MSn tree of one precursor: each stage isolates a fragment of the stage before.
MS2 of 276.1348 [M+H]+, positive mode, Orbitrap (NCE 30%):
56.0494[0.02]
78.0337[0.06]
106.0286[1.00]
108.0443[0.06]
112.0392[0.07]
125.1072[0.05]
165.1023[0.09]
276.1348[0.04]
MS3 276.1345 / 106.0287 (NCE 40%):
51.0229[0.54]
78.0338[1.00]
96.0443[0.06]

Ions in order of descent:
C14H18N3O3+, minus C8H14N2O2 gives C6H4NO+
Anyone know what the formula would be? C14H17N3O3
Molecular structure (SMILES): O=C1C(N(CCC)C(=O)c2cccnc2)CC(=O)N1C
